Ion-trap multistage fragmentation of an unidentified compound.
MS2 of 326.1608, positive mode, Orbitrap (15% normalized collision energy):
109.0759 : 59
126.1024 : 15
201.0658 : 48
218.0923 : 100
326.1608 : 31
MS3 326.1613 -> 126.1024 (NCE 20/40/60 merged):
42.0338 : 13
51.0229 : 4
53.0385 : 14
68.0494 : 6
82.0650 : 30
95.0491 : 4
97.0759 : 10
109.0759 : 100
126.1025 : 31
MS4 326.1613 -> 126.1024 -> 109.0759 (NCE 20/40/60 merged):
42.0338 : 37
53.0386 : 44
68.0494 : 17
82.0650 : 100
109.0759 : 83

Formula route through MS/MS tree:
C17H20N5O2+ -(C11H8N2O2)-> C6H12N3+ -(H3N)-> C6H9N2+
{"adduct": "[M+H]+", "formula": "C17H19N5O2", "smiles": "Cc1n[nH]c(C)c1CNC(=O)CCc1nc(=O)c2ccccc2[nH]1"}
